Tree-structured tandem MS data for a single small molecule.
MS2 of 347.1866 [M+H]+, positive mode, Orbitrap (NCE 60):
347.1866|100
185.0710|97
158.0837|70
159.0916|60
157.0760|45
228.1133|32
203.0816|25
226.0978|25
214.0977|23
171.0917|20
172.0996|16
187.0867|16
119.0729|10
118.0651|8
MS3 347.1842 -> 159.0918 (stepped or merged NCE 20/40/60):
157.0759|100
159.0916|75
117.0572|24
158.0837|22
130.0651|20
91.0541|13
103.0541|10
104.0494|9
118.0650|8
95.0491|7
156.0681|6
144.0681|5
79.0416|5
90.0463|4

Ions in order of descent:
C21H23N4O+ -(C11H12N2O)-> C10H11N2+
Top-ranked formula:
C21H22N4O
Identify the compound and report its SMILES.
Cn1cc(-c2ccncc2)cc1C(=O)N1CCN(c2ccccc2)CC1
